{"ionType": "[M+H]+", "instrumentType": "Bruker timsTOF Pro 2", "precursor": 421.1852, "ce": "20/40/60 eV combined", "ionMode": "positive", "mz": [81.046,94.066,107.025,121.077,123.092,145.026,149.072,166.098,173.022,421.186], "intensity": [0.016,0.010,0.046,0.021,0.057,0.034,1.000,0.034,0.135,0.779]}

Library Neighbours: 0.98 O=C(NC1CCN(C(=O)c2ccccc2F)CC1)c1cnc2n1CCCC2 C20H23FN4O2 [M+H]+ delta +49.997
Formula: C21H23F3N4O2
Precursor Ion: C21H24F3N4O2+
Fragments: 173.022 C8H4F3O+; 145.026 C7H4F3+
Smiles: O=C(NC1CCN(C(=O)c2ccccc2C(F)(F)F)CC1)c1cnc2n1CCCC2
